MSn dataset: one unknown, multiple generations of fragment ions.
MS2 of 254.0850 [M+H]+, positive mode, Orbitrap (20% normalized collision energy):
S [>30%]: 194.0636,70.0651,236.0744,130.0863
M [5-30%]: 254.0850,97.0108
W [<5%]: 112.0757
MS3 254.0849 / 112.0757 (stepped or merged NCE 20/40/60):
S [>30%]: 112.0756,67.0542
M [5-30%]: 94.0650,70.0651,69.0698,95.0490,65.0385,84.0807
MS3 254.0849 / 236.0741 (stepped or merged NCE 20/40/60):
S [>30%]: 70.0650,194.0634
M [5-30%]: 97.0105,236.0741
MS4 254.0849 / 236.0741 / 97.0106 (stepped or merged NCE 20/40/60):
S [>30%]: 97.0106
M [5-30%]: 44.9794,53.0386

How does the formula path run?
C12H16NO3S+, minus C6H6O2S gives C6H10NO+
C12H16NO3S+, minus H2O gives C12H14NO2S+, minus C7H9NO2 gives C5H5S+
What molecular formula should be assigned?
C12H15NO3S
What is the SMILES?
N1(C(=O)Cc2ccsc2)CCCC1CC(=O)O
